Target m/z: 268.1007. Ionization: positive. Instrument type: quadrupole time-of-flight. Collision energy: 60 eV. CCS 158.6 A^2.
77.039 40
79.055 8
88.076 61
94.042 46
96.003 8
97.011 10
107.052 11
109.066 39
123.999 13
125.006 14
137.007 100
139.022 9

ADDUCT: [M+H]+
FORMULA: C13H17NO3S
RDBE: 6
SMILES: N1(C(=O)CSc2ccc(OC)cc2)CCOCC1
